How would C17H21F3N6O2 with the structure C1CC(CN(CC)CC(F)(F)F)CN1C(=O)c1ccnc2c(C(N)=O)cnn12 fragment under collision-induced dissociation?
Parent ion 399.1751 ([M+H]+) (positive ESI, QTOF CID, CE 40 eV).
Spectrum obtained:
Abundant, above 30% of base peak: 382.149	140.069
Less abundant, 5-30%: 146.036	112.037	201.042
Low abundance, below 5%: 255.089	144.020
CCS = 186.7
